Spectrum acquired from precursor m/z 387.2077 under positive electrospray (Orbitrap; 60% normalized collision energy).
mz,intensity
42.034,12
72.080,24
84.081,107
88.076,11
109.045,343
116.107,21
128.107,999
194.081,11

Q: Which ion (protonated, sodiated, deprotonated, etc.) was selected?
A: [M+H]+
Q: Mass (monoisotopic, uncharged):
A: 386.2006
Q: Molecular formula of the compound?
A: C22H27FN2O3
Q: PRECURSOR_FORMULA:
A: C22H28FN2O3+
Q: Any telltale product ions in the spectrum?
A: 109.045 = fluorobenzyl
Q: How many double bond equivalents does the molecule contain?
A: 10
Q: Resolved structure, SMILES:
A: C1COCCN1C(C)(C)C(=O)NCc1ccc(OCc2cccc(F)c2)cc1
